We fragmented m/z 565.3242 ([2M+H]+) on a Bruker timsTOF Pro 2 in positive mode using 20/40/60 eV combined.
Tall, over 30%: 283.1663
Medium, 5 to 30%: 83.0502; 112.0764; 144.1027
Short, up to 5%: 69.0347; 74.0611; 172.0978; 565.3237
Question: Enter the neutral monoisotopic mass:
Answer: 282.1580
Question: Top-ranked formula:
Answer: C14H22N2O4
Question: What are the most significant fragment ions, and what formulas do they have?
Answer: 283.1663 C14H23N2O4+, 144.1027 C7H14NO2+, 112.0764 C6H10NO+, 83.0502 C5H7O+
Question: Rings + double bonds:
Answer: 5
Question: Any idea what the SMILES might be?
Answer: CC1CC(=O)NC(C(=O)N2CCOC3(CCOC3)C2)C1
